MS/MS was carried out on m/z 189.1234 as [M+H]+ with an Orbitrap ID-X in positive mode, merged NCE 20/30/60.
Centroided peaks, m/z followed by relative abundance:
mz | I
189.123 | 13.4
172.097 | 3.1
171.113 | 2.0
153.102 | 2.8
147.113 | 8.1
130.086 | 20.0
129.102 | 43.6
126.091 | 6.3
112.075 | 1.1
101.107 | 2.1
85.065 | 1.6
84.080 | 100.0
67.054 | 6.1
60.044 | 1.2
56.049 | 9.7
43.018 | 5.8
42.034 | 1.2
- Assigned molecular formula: C8H16N2O3
- Connectivity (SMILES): CC(=O)NC(CCCCN)C(=O)O
